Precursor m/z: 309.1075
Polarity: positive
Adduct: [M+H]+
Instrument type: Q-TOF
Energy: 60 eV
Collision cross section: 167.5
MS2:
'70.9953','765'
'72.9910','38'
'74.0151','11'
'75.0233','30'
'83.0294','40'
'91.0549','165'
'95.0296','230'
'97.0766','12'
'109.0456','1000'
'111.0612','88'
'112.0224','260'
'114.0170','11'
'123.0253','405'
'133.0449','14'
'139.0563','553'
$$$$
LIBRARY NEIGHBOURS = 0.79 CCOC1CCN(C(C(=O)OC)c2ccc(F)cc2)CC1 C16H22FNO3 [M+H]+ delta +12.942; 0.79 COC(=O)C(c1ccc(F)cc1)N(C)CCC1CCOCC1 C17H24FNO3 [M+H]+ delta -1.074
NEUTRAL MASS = 308.0995
FORMULA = C15H17FN2O2S
FRAGMENTS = 139.0563 C8H8FO+; 111.0612 C7H8F+; 109.0456 C7H6F+; 95.0296 C6H4F+
DIAGNOSTIC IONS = 109.0456 = fluorobenzyl
SMILES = COC(=O)C(c1ccc(F)cc1)N(C)Cc1csc(C)n1
